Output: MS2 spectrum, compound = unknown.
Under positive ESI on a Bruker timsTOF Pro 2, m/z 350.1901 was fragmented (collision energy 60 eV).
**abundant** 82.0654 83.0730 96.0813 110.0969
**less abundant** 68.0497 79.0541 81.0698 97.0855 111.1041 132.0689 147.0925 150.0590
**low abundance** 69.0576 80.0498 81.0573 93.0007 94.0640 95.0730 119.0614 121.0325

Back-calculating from [M+H]+, 350.1901 - 1.0073 yields a neutral mass of 349.1828 Da.
Note: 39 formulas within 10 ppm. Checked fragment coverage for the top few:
C16H21F2N7 +0.5 ppm, 98%
C18H27N3O2S +1.2 ppm, 98%
C13H22F3N7O -2.8 ppm, 98%
No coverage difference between C18H27N3O2S and C16H21F2N7 was observed; formula = C18H27N3O2S (+1.2 ppm, RDBE 7).
Peak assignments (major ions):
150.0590 C5H12NO2S+, loss of C13H16N2
147.0925 C9H11N2+, loss of C9H17NO2S
132.0689 C8H8N2+, loss of C10H20NO2S
110.0969 C7H12N+, loss of C11H16N2O2S
96.0813 C6H10N+, loss of C12H18N2O2S
83.0730 C5H9N+, loss of C13H19N2O2S
82.0654 C5H8N+, loss of C13H20N2O2S
Fragment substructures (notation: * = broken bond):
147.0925 *n1c(CC)nc2ccccc21
132.0689 *Cc1nc2ccccc2n1*
110.0969 *CCN1CCC(*)CC1
96.0813 *CN1CCC(*)CC1
Conclusion: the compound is CCc1nc2ccccc2n1C1CCN(CCS(=O)(=O)CC)CC1, formula C18H27N3O2S.
